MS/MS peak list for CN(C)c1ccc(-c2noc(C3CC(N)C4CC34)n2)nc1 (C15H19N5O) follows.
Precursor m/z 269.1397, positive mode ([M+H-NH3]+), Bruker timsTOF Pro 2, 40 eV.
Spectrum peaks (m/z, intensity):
DOMINANT: 77.039 [C6H5+]	79.055 [C6H7+]
INTERMEDIATE: 106.053 [C6H6N2+]	107.050	121.077 [C7H9N2+]	163.098 [C8H11N4+]
MINOR: 94.067 [C6H8N+]	148.089
